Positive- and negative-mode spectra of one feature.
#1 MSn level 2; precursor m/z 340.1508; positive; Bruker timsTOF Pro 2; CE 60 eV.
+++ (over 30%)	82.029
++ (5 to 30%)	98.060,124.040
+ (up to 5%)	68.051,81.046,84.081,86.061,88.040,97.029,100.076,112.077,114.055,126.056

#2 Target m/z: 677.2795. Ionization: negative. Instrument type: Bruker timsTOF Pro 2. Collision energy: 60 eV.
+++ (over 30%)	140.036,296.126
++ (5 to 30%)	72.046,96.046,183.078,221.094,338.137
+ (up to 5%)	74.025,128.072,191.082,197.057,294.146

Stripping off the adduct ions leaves 339.1435 from 340.1508 as [M+H]+; 339.1434 from 677.2795 as [2M-H]-.
Question: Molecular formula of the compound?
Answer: C15H21N3O6
Question: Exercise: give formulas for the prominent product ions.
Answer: from the [M+H]+ precursor, 124.040 C6H6NO2+, 114.055 C5H8NO2+, 98.060 C5H8NO+, 82.029 C4H4NO+, 81.046 C4H5N2+
Question: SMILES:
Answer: CC(=O)N(CC(=O)O)CC1CN(C(=O)c2c(C)noc2C)CCO1
